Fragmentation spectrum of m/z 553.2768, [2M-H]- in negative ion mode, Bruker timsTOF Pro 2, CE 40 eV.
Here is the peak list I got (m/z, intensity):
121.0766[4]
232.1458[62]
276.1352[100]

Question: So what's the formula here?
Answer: C14H19N3O3
Question: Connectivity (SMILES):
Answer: Cc1nc(C)c(C(=O)N2CC(C)C(C(=O)O)C2)nc1C
